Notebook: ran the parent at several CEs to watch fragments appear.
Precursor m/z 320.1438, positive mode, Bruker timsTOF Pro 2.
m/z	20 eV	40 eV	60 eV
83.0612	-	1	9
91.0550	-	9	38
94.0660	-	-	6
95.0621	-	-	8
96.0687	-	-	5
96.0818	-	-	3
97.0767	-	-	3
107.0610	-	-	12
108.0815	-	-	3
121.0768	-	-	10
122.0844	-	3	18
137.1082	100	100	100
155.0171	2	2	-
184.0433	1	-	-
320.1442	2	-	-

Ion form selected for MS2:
[M+H]+
Main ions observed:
137.1082 C8H13N2+, 122.0844 C7H10N2+, 121.0768 C7H9N2+, 107.0610 C6H7N2+, 91.0550 C7H7+
Best-fit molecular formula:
C16H21N3O2S
Connectivity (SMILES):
Cc1cccc(S(=O)(=O)N2CC(C)(C)C2c2nccn2C)c1
